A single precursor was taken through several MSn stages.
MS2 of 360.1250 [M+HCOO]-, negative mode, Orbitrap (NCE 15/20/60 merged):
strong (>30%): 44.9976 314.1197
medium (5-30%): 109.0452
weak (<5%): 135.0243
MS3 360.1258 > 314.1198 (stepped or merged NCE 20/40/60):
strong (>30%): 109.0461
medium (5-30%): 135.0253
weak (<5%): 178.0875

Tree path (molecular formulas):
C19H19FNO5- -(CH2O2)-> C18H17FNO3-
{"formula": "C18H18FNO3", "smiles": "c1cc(F)ccc1CC(=O)Nc1cccc(C2OCCCO2)c1"}
